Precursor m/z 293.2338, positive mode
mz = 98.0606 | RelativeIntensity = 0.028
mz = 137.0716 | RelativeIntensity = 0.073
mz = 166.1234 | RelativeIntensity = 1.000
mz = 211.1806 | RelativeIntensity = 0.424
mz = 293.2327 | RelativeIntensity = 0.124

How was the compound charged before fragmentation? [M+H]+. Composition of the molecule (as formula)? C16H28N4O. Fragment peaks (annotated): 211.1806 C12H23N2O+, 166.1234 C10H16NO+, 137.0716 C7H9N2O+. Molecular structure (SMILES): Cc1cnn(CCC(=O)N(CCN(C)C)C2CCCC2)c1. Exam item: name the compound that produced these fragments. N-cyclopentyl-N-[2-(dimethylamino)ethyl]-3-(4-methyl-1H-pyrazol-1-yl)propanamide. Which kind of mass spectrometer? Bruker timsTOF Pro 2. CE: 20 eV. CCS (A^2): 166.7.
